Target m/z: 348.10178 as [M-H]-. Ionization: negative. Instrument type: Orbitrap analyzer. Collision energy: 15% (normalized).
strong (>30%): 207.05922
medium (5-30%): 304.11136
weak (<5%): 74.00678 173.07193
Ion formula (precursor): C16H18N3O4S-
Formula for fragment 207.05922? C10H11N2OS-
Formula: C16H19N3O4S
Structure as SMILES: CC1(C)SC2C(NC(=O)C(N)c3ccccc3)C(=O)N2C1C(=O)O
State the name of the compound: Ampicillin
